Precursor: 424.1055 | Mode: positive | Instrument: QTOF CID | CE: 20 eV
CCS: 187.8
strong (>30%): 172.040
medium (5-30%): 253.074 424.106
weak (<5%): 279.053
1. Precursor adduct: [M+H]+
2. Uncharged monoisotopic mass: 423.0977
3. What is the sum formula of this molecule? C18H16F3N5O2S
4. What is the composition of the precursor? C18H17F3N5O2S+
5. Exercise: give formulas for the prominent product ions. 253.074 C8H12F3N4S+
6. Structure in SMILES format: O=C(c1c[nH]c(=O)c2ccccc12)N1CCCN(c2nnc(C(F)(F)F)s2)CC1
